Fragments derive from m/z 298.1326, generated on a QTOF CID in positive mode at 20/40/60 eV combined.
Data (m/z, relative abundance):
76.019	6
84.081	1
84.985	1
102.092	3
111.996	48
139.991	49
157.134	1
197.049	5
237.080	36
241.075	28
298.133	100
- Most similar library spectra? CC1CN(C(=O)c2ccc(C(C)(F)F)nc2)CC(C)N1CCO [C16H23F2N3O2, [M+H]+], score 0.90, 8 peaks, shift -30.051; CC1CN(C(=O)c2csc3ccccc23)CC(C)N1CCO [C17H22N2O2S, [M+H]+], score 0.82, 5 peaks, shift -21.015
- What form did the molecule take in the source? [M+H]+
- Molecular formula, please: C14H20ClN3O2
- Deduce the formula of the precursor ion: C14H21ClN3O2+
- Write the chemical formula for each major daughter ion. 241.075 C11H14ClN2O2+; 237.080 C12H14ClN2O+; 139.991 C6H3ClNO+; 111.996 C5H3ClN+; 76.019 C5H2N+
- Structure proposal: CC1CN(C(=O)c2cncc(Cl)c2)CC(C)N1CCO
